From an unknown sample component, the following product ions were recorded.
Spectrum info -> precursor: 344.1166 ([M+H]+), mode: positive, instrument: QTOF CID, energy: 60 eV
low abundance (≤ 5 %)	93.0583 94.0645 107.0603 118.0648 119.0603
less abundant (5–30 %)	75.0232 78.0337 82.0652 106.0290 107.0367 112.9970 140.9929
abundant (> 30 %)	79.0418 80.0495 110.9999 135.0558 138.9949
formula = C18H18ClN3O2
groups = amide; benzene ring; pyridine; piperidine; aryl chloride
smiles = O=C(NC1CCN(C(=O)c2ccncc2)CC1)c1ccccc1Cl
